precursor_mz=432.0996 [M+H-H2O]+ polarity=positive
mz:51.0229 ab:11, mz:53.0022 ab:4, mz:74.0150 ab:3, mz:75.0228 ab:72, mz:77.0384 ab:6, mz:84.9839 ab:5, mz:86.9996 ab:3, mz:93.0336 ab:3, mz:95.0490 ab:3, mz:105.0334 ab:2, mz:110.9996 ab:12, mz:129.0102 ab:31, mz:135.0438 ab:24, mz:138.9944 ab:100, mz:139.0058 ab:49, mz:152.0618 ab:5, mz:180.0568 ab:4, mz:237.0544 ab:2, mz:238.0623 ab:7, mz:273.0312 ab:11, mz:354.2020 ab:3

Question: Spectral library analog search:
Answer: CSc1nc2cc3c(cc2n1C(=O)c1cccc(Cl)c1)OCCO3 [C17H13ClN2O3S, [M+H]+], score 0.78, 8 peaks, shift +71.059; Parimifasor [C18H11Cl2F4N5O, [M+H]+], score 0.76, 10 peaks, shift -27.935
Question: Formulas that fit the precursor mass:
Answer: C12H21F2N5O9S (+0.2 ppm), C25H20ClNO5 (-0.2 ppm), C11H24F4N3O7PS (+4.5 ppm); 147 CHNOPSFCl formulas within 5 ppm
Question: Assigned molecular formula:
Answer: C25H20ClNO5
Question: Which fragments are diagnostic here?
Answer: 135.0438 = methylenedioxybenzyl or methoxybenzoyl, 77.0384 = phenyl
Question: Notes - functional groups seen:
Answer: lactam, ketone, alcohol, benzene ring, aryl chloride
Question: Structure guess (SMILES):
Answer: CC(C(=O)c1ccc(Cl)cc1)C1(O)C(=O)N(Cc2ccc3c(c2)OCO3)c2ccccc21
Question: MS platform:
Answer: Orbitrap ID-X, MSn scans merged into one pseudo-MS2
Question: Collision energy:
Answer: stepped or merged NCE 15/20/40/60
